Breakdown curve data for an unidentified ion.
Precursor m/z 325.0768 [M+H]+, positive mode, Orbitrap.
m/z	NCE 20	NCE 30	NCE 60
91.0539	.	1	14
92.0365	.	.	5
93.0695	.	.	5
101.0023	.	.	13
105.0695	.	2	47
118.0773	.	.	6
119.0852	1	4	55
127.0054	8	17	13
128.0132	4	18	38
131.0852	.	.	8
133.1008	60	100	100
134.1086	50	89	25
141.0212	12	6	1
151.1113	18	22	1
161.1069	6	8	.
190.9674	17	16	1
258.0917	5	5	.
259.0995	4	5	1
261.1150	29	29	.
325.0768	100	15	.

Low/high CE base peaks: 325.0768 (C15H18ClN2O2S+) / 133.1008 (C10H13+).
FORMULA	C15H17ClN2O2S
SMILES	Cc1cc(C)c(C)c(S(=O)(=O)Nc2ccc(Cl)cn2)c1C
